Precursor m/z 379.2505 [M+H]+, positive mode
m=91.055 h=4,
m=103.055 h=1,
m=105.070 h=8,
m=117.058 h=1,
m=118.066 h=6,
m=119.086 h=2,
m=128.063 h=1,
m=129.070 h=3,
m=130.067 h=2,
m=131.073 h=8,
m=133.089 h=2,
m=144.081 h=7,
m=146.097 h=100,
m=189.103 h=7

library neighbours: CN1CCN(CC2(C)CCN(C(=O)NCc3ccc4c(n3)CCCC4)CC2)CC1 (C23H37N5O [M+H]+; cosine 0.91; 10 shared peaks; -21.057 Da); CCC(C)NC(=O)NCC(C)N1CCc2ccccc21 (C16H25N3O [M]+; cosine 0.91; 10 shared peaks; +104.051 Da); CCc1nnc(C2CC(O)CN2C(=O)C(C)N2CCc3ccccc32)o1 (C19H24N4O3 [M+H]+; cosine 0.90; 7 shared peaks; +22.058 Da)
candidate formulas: C21H35N2O2P (-1.0 ppm), C23H30N4O (+3.3 ppm), C19H36ClFN2O2 (-4.5 ppm), C20H34N4OS (-5.6 ppm); 31 CHNOPSFCl formulas within 10 ppm
formula: C23H30N4O
fragments: 146.097 C10H12N+; 131.073 C9H9N+; 105.070 C8H9+
rdbe: 11
smiles: c12ccc(CNC(=O)N3CCC(Nc4cccc(C)c4)CC3)nc1CCCC2
name: 4-[(3-methylphenyl)amino]-N-[(5,6,7,8-tetrahydroquinolin-2-yl)methyl]piperidine-1-carboxamide
instrument: Bruker timsTOF Pro 2
collision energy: 60 eV
ccs: 207.1
